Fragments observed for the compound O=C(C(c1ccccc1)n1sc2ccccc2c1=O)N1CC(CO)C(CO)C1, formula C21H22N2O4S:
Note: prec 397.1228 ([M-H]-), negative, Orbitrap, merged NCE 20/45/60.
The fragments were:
[397.123 | 100.0 <C21H21N2O4S->; 224.053 | 27.1 <C14H10NS->; 213.037 | 18.0; 266.084 | 14.8; 80.050 | 14.2 <C5H6N->; 130.087 | 10.6 <C6H12NO2->; 240.048 | 10.1 <C14H10NOS->; 109.011 | 9.2; 192.082 | 8.4 <C14H10N->; 223.046 | 7.8 <C14H9NS->; 196.035 | 6.5; 220.080 | 6.2; 239.040 | 5.9]
